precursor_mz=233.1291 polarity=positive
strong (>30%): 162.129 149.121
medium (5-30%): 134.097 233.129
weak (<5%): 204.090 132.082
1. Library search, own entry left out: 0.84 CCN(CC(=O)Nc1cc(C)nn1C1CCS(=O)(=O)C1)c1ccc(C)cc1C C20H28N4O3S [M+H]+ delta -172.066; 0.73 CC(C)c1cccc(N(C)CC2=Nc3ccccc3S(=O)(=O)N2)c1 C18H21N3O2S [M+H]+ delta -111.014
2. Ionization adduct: [M+H-NH3]+
3. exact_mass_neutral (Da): 249.1477
4. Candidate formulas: C10H20FN3O3 (-2.0 ppm), C13H19N3O2 (+2.6 ppm), C11H24NO3P (-4.0 ppm), C12H24ClNO2 (-4.8 ppm); 5 CHNOPSFCl formulas within 10 ppm
5. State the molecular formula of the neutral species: C13H19N3O2
6. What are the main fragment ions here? 162.129 C11H16N+, 149.121 C10H15N+, 134.097 C9H12N+
7. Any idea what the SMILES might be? CCN(CC(=O)NC(N)=O)c1ccc(C)cc1C
8. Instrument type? Bruker timsTOF Pro 2
9. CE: 20 eV
10. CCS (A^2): 150.6
